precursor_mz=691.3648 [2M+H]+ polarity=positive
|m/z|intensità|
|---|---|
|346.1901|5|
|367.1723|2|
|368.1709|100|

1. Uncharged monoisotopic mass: 345.1801
2. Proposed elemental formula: C17H23N5O3
3. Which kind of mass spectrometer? Bruker timsTOF Pro 2
4. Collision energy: 20 eV
5. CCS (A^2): 262.8
